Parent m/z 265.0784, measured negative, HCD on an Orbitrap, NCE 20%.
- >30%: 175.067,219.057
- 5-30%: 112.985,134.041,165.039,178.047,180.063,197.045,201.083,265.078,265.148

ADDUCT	[M-H]-
FORMULA	C13H12F2N2O2
SMILES	n1c(C)c(CC(=O)O)c(C)n1-c1ccc(F)cc1F
